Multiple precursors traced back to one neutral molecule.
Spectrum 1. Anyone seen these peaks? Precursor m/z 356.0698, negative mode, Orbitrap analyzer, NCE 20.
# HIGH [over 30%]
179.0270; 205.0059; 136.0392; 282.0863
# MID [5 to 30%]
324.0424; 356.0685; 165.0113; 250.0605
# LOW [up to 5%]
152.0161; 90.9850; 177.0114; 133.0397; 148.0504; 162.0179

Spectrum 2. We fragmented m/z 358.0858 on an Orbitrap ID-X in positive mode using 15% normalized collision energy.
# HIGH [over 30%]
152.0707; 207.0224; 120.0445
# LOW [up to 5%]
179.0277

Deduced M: 357.0771 from 356.0698 as [M-H]-; 357.0785 from 358.0858 as [M+H]+.
So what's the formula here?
C17H15N3O4S
Main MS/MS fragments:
from the [M-H]- precursor, 324.0424 C16H10N3O3S-; 205.0059 C9H5N2O2S-; 179.0270 C8H7N2OS-; 165.0113 C7H5N2OS-; 136.0392 C7H6NO2-
Structure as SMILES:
COC(=O)c1ccccc1NC(=O)CSc1[nH]c(=O)cc(C)c1C#N
